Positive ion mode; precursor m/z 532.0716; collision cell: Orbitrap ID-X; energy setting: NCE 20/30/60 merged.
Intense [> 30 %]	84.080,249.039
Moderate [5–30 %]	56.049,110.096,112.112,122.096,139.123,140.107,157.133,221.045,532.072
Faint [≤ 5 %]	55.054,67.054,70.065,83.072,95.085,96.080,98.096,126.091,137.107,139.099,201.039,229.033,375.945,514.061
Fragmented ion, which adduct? [M+H]+
Neutral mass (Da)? 531.0631
Write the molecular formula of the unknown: C21H21F3IN3O2
Can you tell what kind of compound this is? Benzene and substituted derivatives / Benzoic acids and derivatives
Give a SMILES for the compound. O=C(c1ccc(F)c(F)c1Nc1ccc(I)cc1F)N1CC(O)(C2CCCCN2)C1
Library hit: Cobimetinib
